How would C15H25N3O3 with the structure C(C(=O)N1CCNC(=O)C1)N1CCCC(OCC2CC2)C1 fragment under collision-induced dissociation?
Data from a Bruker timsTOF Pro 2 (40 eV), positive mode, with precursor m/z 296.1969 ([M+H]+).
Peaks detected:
84.082 | 9.1 C5H10N+; 96.081 | 100.0 C6H10N+; 98.098 | 24.0 C6H12N+; 112.076 | 12.3 C6H10NO+; 113.072 | 6.5 C5H9N2O+; 114.093 | 43.7 C6H12NO+; 124.078 | 5.4 C7H10NO+; 168.140 | 15.5 C10H18NO+
CCS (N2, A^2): 176.4
